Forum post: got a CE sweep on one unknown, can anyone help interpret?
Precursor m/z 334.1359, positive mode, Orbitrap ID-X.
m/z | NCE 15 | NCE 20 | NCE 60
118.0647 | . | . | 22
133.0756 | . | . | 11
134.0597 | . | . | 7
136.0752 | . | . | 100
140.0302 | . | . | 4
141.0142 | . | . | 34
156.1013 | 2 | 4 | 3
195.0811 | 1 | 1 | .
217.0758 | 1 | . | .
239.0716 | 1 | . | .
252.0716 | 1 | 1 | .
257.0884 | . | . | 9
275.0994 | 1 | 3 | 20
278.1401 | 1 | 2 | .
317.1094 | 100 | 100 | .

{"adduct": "[M+NH4]+", "formula": "C17H14F2N2O2", "smiles": "c1ccc(F)c(C(=O)Nc2ccc3c(c2)N(C(C)=O)CC3)c1F"}
